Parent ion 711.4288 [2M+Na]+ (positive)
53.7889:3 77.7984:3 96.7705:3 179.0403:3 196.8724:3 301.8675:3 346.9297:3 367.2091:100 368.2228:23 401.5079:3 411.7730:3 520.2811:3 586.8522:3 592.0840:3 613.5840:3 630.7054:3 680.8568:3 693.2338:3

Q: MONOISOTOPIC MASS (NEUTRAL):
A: 344.2212
Q: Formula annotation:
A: C19H28N4O2
Q: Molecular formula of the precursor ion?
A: C38H56N8NaO4+
Q: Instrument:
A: Bruker timsTOF Pro 2
Q: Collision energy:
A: 40 eV
Q: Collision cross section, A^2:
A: 253.4
